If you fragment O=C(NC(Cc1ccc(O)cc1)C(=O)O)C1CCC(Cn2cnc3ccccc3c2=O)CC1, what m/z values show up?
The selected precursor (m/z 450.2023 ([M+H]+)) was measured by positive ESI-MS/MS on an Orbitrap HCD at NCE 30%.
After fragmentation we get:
95.0852 306
123.0800 123
130.0648 41
136.0754 255
147.0551 431
165.0544 90
182.0811 330
188.0703 26
241.1333 999
269.1282 669
287.1387 52
450.2011 29
